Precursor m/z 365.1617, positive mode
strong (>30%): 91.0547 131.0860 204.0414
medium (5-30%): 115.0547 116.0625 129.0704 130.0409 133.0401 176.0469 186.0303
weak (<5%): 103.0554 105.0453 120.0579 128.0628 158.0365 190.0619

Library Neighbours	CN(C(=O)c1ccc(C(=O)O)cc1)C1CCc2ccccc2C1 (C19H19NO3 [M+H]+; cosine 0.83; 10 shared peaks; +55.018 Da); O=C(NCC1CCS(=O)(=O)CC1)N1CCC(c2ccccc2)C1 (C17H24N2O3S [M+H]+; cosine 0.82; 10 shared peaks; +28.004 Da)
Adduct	[M+H]+
Neutral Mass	364.1535
Candidate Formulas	C13H25F4N2O3P (+1.5 ppm), C20H20N4O3 (+2.4 ppm), C8H20F4N10S (+4.1 ppm), C13H28F3N2O2PS (-4.7 ppm); 81 CHNOPSFCl formulas within 10 ppm
Formula	C20H20N4O3
Fragments	204.0414 C9H6N3O3+; 186.0303 C9H4N3O2+; 176.0469 C8H6N3O2+; 131.0860 C10H11+; 129.0704 C10H9+; 116.0625 C9H8+; 115.0547 C9H7+; 91.0547 C7H7+
Groups	amide; benzene ring; pyridine; pyrimidine
Smiles	Cc1cc(C(=O)N(C)C2CCc3ccccc3C2)nc2nc(O)[nH]c(=O)c12
Instrument	Bruker timsTOF Pro 2
Collision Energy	60 eV
Ccs	186.5
